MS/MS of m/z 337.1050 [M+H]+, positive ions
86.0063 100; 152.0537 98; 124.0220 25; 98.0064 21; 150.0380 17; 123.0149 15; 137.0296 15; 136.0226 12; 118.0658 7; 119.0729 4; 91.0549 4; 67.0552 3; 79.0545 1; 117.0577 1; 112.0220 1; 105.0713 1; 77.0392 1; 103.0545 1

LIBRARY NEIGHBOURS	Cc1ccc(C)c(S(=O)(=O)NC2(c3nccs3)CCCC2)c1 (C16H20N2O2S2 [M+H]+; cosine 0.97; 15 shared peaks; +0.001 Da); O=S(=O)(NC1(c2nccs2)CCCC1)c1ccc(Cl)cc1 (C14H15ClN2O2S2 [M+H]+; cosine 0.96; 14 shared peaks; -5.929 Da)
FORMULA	C16H20N2O2S2
SMILES	CCc1cccc(S(=O)(=O)NC2(c3nccs3)CCCC2)c1
INSTRUMENT	Bruker timsTOF Pro 2
COLLISION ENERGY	60 eV
CCS	174.8
